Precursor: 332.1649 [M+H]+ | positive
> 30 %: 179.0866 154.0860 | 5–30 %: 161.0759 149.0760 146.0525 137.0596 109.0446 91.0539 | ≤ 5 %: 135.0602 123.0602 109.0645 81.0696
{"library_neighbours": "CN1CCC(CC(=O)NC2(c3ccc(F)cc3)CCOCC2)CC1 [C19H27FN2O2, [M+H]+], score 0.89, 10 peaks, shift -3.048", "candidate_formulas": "C9H20F3N7O3 (-1.1 ppm), C17H24F3NS (-1.6 ppm), C19H22FNO3 (-2.3 ppm), C14H25N3O4S (+3.2 ppm), C12H28ClFN3O2P (-4.7 ppm); 21 CHNOPSFCl formulas within 5 ppm", "formula": "C19H22FNO3", "fragments": "179.0866 C11H12FO+, 154.0860 C8H12NO2+, 109.0446 C7H6F+", "smiles": "CC(C)c1ccoc1C(=O)NC1(c2cccc(F)c2)CCOCC1", "instrument": "Orbitrap ID-X", "collision_energy": "NCE 15/20/60 merged"}
